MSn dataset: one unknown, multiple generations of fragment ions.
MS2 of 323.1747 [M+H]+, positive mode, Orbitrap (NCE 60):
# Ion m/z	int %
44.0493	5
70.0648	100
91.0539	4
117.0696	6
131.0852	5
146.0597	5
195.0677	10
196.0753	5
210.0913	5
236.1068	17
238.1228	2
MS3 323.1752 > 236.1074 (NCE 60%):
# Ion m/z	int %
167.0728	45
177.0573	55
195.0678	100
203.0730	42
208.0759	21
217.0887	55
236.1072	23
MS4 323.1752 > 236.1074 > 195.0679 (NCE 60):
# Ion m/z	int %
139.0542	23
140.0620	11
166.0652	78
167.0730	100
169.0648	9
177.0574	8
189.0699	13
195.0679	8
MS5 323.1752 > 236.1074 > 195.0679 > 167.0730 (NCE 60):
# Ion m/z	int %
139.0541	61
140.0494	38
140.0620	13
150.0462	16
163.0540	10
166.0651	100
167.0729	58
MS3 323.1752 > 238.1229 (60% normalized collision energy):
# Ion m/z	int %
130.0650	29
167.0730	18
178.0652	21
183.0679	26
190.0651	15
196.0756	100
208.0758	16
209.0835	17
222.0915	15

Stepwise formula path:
C20H23N2O2+ -(C4H9NO)-> C16H14NO+ -(C3H5)-> C13H9NO+ -(CO)-> C12H9N+
C20H23N2O2+ -(C4H7NO)-> C16H16NO+
formula: C20H22N2O2
class: Alkaloids and derivatives > Gelsemium alkaloids
np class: Alkaloids > Tryptophan alkaloids
smiles: C=CC12CN(C)C3C4COC(CC41)C1(C(=O)Nc4ccccc41)C32
name: Gelsemine
